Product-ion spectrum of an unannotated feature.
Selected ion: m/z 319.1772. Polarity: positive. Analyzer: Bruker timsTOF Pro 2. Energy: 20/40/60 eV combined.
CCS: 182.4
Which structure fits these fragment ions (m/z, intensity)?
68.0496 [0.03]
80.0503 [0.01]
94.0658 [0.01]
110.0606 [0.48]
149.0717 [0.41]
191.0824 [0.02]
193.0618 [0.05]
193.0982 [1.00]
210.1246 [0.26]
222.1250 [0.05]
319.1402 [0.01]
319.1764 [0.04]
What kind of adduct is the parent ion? [M+H]+
Write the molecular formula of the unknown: C16H22N4O3
Inferred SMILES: Cc1noc(C)c1CNC(=O)c1nn(C)c2c1CC(C)OC2C
